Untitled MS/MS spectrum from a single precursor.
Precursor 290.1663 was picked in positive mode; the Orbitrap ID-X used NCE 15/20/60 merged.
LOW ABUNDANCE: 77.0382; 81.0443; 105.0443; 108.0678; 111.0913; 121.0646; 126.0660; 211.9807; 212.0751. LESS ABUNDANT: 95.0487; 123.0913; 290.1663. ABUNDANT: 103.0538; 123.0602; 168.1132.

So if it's [M+H]+, the molecule itself is 290.1663 - 1.0073 = 289.1590 Da.
5 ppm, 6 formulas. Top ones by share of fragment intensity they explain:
C16H20FN3O -0.1 ppm, 99%
C19H19N3 +3.9 ppm, 36%
C13H21F2N3O2 -4.0 ppm, 72%
C16H20FN3O accounts for the largest share of fragment intensity and is selected (-0.1 ppm, RDBE 8).
Going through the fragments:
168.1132 C8H14N3O+, loss of C8H7F
123.0913 C7H11N2+, loss of C9H10FNO
123.0602 C8H8F+, loss of C8H13N3O
103.0538 C8H7+, loss of C8H14FN3O
81.0443 C4H5N2+, loss of C12H16FNO
Cleavage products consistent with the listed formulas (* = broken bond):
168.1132 *NC(=O)Cn1cc(C(C)C)cn1
123.0913 *Cn1cc(C(C)C)cn1
123.0602 *C(C)c1ccc(F)cc1
103.0538 *c1ccc(C(*)C)cc1
Annotation: CC(C)c1cnn(CC(=O)NC(C)c2ccc(F)cc2)c1, C16H20FN3O
